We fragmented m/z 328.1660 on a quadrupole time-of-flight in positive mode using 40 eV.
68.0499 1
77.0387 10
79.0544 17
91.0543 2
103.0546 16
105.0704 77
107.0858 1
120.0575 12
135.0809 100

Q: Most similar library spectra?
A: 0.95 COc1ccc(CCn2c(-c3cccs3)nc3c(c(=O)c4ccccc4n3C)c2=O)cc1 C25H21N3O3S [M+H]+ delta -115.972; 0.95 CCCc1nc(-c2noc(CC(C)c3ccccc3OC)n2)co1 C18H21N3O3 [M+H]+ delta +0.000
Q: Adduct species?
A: [M+H]+
Q: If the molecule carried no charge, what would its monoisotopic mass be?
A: 327.1583
Q: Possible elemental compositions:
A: C18H21N3O3 (+1.3 ppm), C12H23F2N3O5 (-5.7 ppm), C13H27FNO5P (-7.2 ppm), C12H26ClN3O5 (+8.0 ppm); 36 CHNOPSFCl formulas within 10 ppm
Q: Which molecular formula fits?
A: C18H21N3O3
Q: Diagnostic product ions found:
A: 77.0387 = phenyl
Q: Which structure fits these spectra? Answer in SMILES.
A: COc1ccccc1CCN(C)C(=O)c1cc(=O)[nH]c(C2CC2)n1
